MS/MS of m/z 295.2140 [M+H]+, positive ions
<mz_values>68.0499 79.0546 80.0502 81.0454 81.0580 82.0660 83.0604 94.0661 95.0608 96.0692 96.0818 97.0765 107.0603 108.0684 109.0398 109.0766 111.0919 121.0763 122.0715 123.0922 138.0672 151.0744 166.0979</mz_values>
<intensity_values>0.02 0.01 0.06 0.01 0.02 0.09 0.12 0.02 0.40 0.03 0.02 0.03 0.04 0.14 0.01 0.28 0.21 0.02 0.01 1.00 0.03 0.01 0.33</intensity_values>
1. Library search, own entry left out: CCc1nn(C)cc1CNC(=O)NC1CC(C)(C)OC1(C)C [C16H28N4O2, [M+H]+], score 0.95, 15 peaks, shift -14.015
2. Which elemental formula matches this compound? C15H26N4O2
3. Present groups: urea, morpholine, pyrazole
4. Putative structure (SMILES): CCc1nn(C)cc1CNC(=O)N1CCOC(C)(CC)C1
5. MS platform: Bruker timsTOF Pro 2
6. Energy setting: 60 eV
